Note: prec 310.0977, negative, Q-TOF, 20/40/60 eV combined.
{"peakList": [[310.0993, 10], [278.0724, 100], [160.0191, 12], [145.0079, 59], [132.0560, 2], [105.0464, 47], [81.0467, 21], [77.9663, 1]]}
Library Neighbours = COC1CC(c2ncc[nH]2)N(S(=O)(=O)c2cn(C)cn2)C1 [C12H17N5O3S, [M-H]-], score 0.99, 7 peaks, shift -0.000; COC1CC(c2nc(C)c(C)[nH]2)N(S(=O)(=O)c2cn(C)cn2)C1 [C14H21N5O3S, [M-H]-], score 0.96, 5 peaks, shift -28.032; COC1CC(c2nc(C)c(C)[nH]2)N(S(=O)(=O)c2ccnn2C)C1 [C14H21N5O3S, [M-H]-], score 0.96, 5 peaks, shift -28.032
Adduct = [M-H]-
Formula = C12H17N5O3S
Fragments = 278.0724 C11H12N5O2S-, 145.0079 C4H5N2O2S-, 105.0464 C6H5N2-, 81.0467 C4H5N2-
Smiles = c1(S(=O)(=O)N2CC(OC)CC2c2ncc[nH]2)ccnn1C
